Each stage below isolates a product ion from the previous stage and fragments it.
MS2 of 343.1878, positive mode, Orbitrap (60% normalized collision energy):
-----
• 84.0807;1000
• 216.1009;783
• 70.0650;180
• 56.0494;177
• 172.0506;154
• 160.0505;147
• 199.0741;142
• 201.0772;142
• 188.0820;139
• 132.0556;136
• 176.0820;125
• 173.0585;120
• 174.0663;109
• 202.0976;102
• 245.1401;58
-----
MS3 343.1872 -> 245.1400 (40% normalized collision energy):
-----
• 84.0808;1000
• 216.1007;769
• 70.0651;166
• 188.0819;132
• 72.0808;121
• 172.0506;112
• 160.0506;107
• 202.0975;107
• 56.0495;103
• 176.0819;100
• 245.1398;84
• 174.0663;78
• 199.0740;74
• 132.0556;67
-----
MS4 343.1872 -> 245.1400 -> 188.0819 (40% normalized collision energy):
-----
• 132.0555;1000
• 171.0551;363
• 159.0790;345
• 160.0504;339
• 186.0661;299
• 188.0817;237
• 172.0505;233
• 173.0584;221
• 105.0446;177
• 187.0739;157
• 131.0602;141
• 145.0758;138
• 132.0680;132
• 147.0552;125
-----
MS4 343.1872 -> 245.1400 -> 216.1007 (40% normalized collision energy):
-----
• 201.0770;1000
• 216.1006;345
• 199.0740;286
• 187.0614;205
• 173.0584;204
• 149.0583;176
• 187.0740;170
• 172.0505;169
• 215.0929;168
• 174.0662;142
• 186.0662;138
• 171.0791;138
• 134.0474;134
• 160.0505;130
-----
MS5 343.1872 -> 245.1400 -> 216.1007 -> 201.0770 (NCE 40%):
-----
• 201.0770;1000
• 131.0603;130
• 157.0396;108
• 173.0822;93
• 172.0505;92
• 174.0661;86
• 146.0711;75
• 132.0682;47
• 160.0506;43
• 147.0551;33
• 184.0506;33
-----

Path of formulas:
C17H23N6O2+ -(C4H6N2O)-> C13H17N4O+ -(C3H7N)-> C10H10N3O+
C17H23N6O2+ -(C4H6N2O)-> C13H17N4O+ -(C2H5)-> C11H12N4O+ -(CH3)-> C10H9N4O+
adduct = [M+H]+
formula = C17H22N6O2
smiles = C(C)c1noc(C(C)N2CCN(c3cccc4[nH]c(=O)[nH]c34)CC2)n1
